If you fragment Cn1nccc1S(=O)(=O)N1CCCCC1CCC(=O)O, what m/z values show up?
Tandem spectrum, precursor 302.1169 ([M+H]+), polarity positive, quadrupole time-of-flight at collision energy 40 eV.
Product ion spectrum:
145.007;999 "C4H5N2O2S+"|97.040;444|138.092;223 "C8H12NO+"|95.086;118 "C7H11+"|84.082;105 "C5H10N+"|140.108;73 "C8H14NO+"|123.080;72 "C8H11O+"|81.045;69 "C4H5N2+"
83.061;66 "C4H7N2+"|122.097;61 "C8H12N+"|81.071;61 "C6H9+"|101.017;61 "C3H5N2S+"|162.033;51 "C4H8N3O2S+"|174.033;50 "C5H8N3O2S+"|79.055;47 "C6H7+"|110.097;33 "C7H12N+"
Collision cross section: 234.6
